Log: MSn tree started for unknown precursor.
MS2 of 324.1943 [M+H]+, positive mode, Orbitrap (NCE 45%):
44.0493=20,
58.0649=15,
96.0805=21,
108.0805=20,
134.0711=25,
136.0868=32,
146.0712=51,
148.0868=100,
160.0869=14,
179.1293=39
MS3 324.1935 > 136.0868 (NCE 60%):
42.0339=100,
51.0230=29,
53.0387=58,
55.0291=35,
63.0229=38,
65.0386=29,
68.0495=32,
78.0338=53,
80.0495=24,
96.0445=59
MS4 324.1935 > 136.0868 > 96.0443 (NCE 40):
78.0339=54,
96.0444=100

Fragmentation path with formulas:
C17H22N7+ -(C10H12N4)-> C7H10N3+
Question: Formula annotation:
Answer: C17H21N7
Question: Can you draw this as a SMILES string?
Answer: Cc1nc(C2CN(C)CC23CN(c2ccc(C#N)c(C)n2)C3)n[nH]1
